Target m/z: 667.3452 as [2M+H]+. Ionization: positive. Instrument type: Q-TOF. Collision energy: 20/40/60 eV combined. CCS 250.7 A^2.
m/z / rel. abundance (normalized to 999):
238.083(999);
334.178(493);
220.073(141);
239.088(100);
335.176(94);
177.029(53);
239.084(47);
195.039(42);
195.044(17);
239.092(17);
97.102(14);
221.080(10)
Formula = C17H23N3O4
Fragments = 334.178 C17H24N3O4+; 238.083 C10H12N3O4+; 220.073 C10H10N3O3+; 177.029 C8H5N2O3+
Smiles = CC1CCCCC1OCCNC(=O)Cn1c(=O)oc2cccnc21
